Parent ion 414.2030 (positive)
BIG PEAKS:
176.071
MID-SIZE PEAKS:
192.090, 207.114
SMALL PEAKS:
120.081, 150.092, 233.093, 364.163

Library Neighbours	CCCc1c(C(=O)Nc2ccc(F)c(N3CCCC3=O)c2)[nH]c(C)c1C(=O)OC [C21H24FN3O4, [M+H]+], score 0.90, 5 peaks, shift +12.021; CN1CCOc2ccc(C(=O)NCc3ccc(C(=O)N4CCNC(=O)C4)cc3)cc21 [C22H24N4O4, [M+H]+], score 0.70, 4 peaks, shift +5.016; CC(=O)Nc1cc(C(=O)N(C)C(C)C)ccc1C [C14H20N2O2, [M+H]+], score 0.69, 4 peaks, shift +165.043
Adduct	[M+H]+
Formula	C22H27N3O5
Precursor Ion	C22H28N3O5+
Fragments	207.114 C11H15N2O2+, 192.090 C10H12N2O2+, 176.071 C10H10NO2+
Smiles	CCCc1c(C(=O)Nc2ccc(OC)c(N3CCCC3=O)c2)[nH]c(C)c1C(=O)OC
Instrument	Bruker timsTOF Pro 2
Collision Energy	40 eV
Ccs	206.3
